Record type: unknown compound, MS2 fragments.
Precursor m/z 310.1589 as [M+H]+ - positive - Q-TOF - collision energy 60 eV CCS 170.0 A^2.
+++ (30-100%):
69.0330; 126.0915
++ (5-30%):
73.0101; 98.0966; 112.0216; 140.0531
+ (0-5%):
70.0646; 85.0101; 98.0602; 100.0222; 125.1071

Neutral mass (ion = [M+H]+): 310.1589 - 1.0073 = 309.1516 Da.
Tolerance 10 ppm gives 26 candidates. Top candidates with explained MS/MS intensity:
C15H23N3O2S +1.7 ppm, 75%
C12H24FN3O3S -2.0 ppm, 75%
C8H20FN9OS +6.7 ppm, 75%
Coverage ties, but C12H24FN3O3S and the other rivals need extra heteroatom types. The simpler C15H23N3O2S is right (+1.7 ppm; RDBE 6).
Given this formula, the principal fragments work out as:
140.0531 C7H10NS+, loss of C8H14N2O2
126.0915 C7H12NO+, loss of C8H12N2OS
112.0216 C5H6NS+, loss of C10H18N2O2
98.0966 C6H12N+, loss of C9H12N2O2S
69.0330 C4H5O+, loss of C11H19N3OS
Which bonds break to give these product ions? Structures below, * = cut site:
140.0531 *C(CC)c1ncc(C)s1
126.0915 *C(CC)N1CCCC1=O
112.0216 *C(*)c1ncc(C)s1
Conclusion: N-[1-(5-methyl-1,3-thiazol-2-yl)propyl]-2-(2-oxopyrrolidin-1-yl)butanamide, C15H23N3O2S, CCC(NC(=O)C(CC)N1CCCC1=O)c1ncc(C)s1.
